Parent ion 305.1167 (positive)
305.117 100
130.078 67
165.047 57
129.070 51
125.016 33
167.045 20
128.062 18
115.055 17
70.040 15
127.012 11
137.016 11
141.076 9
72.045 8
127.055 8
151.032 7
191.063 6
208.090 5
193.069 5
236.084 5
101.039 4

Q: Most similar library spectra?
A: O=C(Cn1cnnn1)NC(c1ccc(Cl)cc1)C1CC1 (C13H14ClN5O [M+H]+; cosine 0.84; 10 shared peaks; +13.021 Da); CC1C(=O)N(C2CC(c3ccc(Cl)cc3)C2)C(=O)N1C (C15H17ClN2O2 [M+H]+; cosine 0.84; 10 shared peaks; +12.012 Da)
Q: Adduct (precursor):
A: [M+H]+
Q: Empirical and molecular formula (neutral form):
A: C15H17ClN4O
Q: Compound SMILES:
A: CC(C(=O)NC1(c2ccccc2Cl)CCC1)n1cncn1
Q: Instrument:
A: Bruker timsTOF Pro 2
Q: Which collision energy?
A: stepped 20/40/60 eV
Q: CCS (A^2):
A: 171.7
